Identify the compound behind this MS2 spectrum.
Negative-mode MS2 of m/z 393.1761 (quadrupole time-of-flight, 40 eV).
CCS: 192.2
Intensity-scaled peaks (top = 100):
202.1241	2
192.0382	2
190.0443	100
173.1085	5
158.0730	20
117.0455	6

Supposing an [M-H]- ion, M works out to 393.1761 + 1.0073 = 394.1834 Da.
Elemental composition C22H26N4OS (+1.6 ppm, RDBE 12), picked from 92 formulas within 10 ppm.
Annotated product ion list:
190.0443 C9H8N3S-, loss of C13H17NO
158.0730 C9H8N3-, loss of C13H17NOS
Proposed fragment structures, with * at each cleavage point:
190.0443 *Sc1nnc(C)n1-c1ccccc1
158.0730 *c1nnc(C)n1-c1ccccc1
With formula C22H26N4OS, the structure that explains the spectrum is CCC(C)c1ccccc1NC(=O)C(C)Sc1nnc(C)n1-c1ccccc1.
Stereochemistry: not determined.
